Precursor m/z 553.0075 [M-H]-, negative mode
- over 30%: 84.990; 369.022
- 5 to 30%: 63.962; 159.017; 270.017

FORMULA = C21H13ClF6N2O5S
PRECURSOR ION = C21H12ClF6N2O5S-
FRAGMENTS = 84.990 CF3O-, 63.962 O2S-
SMILES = O=C(O)c1ccc(S(=O)(=O)N(Cc2ccc(OC(F)(F)F)cc2)c2ncc(C(F)(F)F)cc2Cl)cc1
INSTRUMENT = Orbitrap ID-X
COLLISION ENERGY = 60% (normalized)
